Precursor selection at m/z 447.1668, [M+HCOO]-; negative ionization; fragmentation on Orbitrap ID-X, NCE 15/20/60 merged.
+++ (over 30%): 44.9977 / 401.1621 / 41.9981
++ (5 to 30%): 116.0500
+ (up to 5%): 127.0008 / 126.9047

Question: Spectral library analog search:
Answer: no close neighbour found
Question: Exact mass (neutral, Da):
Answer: 402.1692
Question: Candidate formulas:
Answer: C13H20F2N10O3 (-0.5 ppm), C18H23ClN8O (+0.7 ppm), C23H22N4O3 (-1.5 ppm), C16H19FN10O2 (+2.4 ppm), C16H28ClN6O2P (-3.5 ppm); 62 CHNOPSFCl formulas within 5 ppm
Question: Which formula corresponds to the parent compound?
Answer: C23H22N4O3
Question: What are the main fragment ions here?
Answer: 401.1621 C23H21N4O3-, 41.9981 CNO-
Question: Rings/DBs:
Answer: 15
Question: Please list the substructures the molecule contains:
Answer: amide, benzene ring, morpholine, pyrazole
Question: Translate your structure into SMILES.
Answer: NC(=O)c1cc(C(=O)N2CCOC3(CCc4ccccc43)C2)nn1-c1ccccc1
